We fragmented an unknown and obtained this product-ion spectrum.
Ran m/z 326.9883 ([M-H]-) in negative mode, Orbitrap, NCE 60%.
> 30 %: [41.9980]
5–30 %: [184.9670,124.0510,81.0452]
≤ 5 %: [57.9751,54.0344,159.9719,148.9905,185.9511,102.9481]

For [M-H]- the neutral molecule weighs 326.9883 + 1.0073 = 327.9956.
Taking C12H10Cl2N4OS from the 53 candidates at 5 ppm (+1.0 ppm error, RDBE 9).
Breaking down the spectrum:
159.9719 C6H4Cl2N-, loss of C6H5N3OS
124.0510 C5H6N3O-, loss of C7H3Cl2NS
81.0452 C4H5N2-, loss of C8H4Cl2N2OS
57.9751 CNS-, loss of C11H9Cl2N3O
41.9980 CNO-, loss of C11H9Cl2N3S; cyanate
Each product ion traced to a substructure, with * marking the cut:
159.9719 *Nc1cc(Cl)cc(Cl)c1
124.0510 *NC(=O)c1ccnn1C
81.0452 *c1ccnn1C
Everything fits Cn1nccc1C(=O)NC(=S)Nc1cc(Cl)cc(Cl)c1, a C12H10Cl2N4OS molecule.
